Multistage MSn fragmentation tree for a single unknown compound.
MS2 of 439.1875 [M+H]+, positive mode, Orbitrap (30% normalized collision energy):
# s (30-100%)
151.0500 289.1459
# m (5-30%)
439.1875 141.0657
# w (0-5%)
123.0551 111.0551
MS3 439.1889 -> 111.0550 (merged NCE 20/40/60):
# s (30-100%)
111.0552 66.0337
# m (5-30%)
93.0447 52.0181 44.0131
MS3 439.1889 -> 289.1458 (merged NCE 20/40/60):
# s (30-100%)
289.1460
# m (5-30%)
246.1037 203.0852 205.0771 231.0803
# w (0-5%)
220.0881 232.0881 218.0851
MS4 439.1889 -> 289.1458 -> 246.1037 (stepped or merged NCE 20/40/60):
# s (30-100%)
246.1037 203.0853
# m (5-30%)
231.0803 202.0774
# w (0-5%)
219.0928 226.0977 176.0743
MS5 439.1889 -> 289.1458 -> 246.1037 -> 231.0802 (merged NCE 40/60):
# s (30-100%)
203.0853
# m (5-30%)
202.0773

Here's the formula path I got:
C22H24FN6O3+ -(C17H17FN4O2)-> C5H7N2O+
C22H24FN6O3+ -(C7H6N2O2)-> C15H18FN4O+ -(C2H5N)-> C13H13FN3O+ -(CH3)-> C12H10FN3O+
Question: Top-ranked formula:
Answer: C22H23FN6O3
Question: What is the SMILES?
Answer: C1CN(C(=O)Cn2cnc(C)cc2=O)CCN1c1ncnc(-c2ccc(OC)cc2)c1F
